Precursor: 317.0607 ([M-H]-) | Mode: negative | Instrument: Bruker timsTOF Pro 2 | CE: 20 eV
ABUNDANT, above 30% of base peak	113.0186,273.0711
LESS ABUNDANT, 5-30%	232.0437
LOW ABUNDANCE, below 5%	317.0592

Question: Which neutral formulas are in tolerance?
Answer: C15H20ClFS2 (+0.2 ppm), C15H14N2O4S (+1.7 ppm), C14H17Cl2FN2O (-7.0 ppm); 77 CHNOPSFCl formulas within 10 ppm
Question: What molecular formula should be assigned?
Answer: C15H14N2O4S
Question: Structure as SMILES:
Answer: O=C(O)c1csc(CNC(=O)C2CCOc3ccccc32)n1
